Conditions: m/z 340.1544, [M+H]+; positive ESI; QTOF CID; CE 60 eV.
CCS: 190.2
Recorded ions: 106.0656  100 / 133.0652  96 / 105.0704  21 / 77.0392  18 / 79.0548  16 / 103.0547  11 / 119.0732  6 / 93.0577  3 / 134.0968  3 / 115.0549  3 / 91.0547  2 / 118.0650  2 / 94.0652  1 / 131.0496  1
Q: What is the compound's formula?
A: C20H21NO4
Q: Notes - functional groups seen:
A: carboxylic acid; amide; benzene ring
Q: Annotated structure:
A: CC(Cc1ccc(NC(=O)Cc2ccc3c(c2)CCO3)cc1)C(=O)O
Q: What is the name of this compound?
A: 3-{4-[2-(2,3-dihydro-1-benzofuran-5-yl)acetamido]phenyl}-2-methylpropanoic acid
